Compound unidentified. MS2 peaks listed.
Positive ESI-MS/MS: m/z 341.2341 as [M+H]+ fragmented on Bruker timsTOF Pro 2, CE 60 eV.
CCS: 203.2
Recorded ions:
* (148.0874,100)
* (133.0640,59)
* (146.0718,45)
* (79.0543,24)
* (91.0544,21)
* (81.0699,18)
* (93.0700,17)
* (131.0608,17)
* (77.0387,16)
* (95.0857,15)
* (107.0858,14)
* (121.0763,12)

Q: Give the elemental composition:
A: C20H28N4O
Q: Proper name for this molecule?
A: 2-{3-azaspiro[5.5]undecan-9-yl}-N-(1-methyl-1H-indazol-6-yl)acetamide
Q: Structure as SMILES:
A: Cn1ncc2ccc(NC(=O)CC3CCC4(CCNCC4)CC3)cc21
